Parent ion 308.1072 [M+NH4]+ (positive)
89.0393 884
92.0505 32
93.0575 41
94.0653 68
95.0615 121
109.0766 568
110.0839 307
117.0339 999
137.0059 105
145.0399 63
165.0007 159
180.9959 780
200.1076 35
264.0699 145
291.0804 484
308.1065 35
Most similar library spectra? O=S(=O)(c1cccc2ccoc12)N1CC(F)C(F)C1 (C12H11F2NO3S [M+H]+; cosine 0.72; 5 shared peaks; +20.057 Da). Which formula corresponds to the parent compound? C14H14N2O3S. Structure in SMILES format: CC1(C)CC1(C#N)NS(=O)(=O)c1cccc2ccoc12. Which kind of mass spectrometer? Bruker timsTOF Pro 2. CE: stepped 20/40/60 eV. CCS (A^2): 172.7.
